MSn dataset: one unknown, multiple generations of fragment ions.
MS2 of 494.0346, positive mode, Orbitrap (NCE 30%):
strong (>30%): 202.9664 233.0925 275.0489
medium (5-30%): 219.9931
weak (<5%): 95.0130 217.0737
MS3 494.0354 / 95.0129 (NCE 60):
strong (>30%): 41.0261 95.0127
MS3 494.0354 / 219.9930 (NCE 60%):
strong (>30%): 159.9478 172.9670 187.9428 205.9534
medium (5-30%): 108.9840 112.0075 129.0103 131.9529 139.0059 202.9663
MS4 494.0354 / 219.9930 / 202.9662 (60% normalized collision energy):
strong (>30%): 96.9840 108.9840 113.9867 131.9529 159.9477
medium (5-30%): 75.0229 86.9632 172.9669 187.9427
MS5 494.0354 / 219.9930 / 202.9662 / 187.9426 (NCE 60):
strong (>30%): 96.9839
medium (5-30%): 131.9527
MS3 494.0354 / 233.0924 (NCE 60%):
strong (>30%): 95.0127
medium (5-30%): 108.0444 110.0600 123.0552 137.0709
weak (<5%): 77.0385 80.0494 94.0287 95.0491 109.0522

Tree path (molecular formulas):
C21H18Cl2N3O5S+, minus C16H15Cl2N3O3S gives C5H3O2+
C21H18Cl2N3O5S+, minus C13H10N2O3S gives C8H8Cl2NO2+, minus H3N gives C8H5Cl2O2+, minus CH3 gives C7H2Cl2O2+
C21H18Cl2N3O5S+, minus C9H5Cl2NO2S gives C12H13N2O3+
How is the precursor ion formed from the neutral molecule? [M+H]+. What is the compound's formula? C21H17Cl2N3O5S. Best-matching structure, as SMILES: COc1ccc(NC(=O)c2ccco2)cc1NC(=S)NC(=O)c1cc(Cl)cc(Cl)c1OC.
